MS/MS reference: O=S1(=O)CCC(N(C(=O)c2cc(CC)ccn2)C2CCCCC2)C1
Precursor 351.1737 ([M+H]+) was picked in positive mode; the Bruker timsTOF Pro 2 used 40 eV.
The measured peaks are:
106.066 999 C7H8N+
133.076 244 C8H9N2+
134.060 174 C8H8NO+
269.096 92 C12H17N2O3S+
176.095 81 C10H12N2O+
124.076 62 C7H10NO+
79.055 39 C6H7+
Ion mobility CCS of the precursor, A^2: 181.5
